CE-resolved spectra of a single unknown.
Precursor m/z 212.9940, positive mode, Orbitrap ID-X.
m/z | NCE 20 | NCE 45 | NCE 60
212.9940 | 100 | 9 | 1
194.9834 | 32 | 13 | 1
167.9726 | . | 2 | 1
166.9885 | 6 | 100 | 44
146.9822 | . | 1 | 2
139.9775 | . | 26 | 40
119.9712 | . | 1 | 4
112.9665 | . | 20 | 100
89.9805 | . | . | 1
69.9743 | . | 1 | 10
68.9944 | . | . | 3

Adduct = [M+H]+
Fragments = 194.9834 C5H2F3N2OS+; 166.9885 C4H2F3N2S+
Formula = C5H3F3N2O2S
Smiles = Nc1nc(C(=O)O)c(C(F)(F)F)s1
